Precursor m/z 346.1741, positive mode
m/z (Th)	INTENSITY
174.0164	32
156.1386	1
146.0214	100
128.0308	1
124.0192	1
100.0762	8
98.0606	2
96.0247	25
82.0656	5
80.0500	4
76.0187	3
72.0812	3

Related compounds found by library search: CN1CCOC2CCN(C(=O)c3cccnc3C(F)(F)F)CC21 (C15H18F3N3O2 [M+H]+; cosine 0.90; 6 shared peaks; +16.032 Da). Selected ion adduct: [M+H]+. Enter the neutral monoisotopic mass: 345.1664. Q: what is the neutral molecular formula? C16H22F3N3O2. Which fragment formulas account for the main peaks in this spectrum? 174.0164 C7H3F3NO+, 146.0214 C6H3F3N+, 100.0762 C5H10NO+, 82.0656 C5H8N+, 80.0500 C5H6N+. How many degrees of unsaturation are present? 6. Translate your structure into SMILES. CC(C)CN1CCOC(CNC(=O)c2cccnc2C(F)(F)F)C1. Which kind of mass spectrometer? Bruker timsTOF Pro 2. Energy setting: 60 eV. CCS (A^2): 176.8.
